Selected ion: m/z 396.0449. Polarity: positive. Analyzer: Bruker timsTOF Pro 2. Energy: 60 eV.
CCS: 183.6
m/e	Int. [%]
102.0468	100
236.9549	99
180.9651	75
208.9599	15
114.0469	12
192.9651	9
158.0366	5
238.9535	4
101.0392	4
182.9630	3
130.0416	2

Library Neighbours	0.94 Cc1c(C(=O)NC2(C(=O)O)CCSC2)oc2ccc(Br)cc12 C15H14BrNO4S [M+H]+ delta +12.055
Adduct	[M+H]+
Formula	C17H18BrNO5
Fragments	236.9549 C10H6BrO2+, 208.9599 C9H6BrO+, 192.9651 C9H6Br+, 180.9651 C8H6Br+, 158.0366 C10H6O2+, 114.0469 C9H6+, 102.0468 C8H6+, 101.0392 C8H5+
Smiles	COC(=O)C1CN(C(=O)c2oc3ccc(Br)cc3c2C)CC(C)O1
